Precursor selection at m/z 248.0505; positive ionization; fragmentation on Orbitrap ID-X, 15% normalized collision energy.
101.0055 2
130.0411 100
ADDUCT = [M+H]+
FORMULA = C8H10FN3O3S
FRAGMENTS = 130.0411 C4H5FN3O+
CLASS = 3-thia pyrimidine nucleosides
SMILES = Nc1nc(=O)n(C2CSC(CO)O2)cc1F
NAME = Emtricitabine
